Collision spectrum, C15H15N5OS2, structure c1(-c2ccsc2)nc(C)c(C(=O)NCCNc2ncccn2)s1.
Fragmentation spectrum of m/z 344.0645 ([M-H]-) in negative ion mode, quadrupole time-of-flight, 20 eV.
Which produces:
S (30-100%): 179.994 [C8H6NS2-] 163.062 [C7H7N4O-]. M (5-30%): 70.997.
